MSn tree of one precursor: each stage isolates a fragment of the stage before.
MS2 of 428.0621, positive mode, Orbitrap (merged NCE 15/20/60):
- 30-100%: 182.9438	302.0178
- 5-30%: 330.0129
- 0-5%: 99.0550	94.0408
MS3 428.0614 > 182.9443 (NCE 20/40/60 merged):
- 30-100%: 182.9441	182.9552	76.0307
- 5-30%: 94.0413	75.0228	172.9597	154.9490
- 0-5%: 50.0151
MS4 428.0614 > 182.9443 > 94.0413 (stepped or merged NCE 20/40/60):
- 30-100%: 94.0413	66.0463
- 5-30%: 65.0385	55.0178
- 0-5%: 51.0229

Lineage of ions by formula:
C20H19BrN3O3+ -(C13H15N3O2)-> C7H4BrO+
- How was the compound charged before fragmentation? [M+H]+
- Proposed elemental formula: C20H18BrN3O3
- Structure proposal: Cc1cc(NC(=O)C(Cc2ccccc2)NC(=O)c2ccccc2Br)no1
